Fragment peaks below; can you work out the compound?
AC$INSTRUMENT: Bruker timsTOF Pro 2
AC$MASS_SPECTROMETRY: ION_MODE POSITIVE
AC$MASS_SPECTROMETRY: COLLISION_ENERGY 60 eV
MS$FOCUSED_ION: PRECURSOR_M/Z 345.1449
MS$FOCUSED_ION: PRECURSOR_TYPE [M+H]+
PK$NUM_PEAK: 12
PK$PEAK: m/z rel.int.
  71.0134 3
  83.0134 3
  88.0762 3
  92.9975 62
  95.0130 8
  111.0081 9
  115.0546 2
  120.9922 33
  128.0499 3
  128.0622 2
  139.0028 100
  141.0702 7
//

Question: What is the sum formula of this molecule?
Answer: C18H20N2O5
Question: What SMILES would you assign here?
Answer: O=C(O)c1coc(C(=O)NCC(c2ccccc2)N2CCOCC2)c1
